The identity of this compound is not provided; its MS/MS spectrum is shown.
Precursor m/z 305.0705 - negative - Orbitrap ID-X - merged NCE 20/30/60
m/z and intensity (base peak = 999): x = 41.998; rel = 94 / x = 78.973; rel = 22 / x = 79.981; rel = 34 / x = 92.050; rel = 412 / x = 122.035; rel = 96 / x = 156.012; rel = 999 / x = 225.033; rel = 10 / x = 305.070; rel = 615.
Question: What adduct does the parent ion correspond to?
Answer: [M-H]-
Question: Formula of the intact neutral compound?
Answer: C13H14N4O3S
Question: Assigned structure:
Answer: O=C(NCCNS(=O)(=O)c1ccccc1)c1cnccn1
Question: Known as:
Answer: N-{2-[(phenylsulfonyl)amino]ethyl}pyrazine-2-carboxamide
